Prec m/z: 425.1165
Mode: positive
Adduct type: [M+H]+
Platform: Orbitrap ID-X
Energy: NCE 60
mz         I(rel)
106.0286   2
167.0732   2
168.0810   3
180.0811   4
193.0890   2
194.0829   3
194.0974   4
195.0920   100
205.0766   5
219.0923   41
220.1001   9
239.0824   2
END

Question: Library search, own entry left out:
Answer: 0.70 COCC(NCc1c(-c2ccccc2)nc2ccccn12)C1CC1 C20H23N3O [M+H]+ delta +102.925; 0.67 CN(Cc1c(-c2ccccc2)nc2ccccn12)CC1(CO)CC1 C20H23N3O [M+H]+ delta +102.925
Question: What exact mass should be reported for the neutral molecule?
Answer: 424.1093
Question: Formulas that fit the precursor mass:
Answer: C13H24Cl2F2N4O5 (+0.1 ppm), C22H20N2O5S (-0.2 ppm), C15H14F6N6O2 (+2.3 ppm), C11H22ClN10O2PS (+4.3 ppm); 129 CHNOPSFCl formulas within 5 ppm
Question: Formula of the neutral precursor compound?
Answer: C22H20N2O5S
Question: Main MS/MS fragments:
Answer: 219.0923 C15H11N2+, 205.0766 C14H9N2+, 195.0920 C13H11N2+
Question: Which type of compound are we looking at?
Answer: Benzenoids > Benzene and substituted derivatives > Sulfanilides
Question: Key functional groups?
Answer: amide; methoxy; sulfonamide; benzene ring; pyridine
Question: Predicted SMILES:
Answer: COc1ccc(S(=O)(=O)N(C(C)=O)c2ccccc2C=Cc2cc[n+]([O-])cc2)cc1
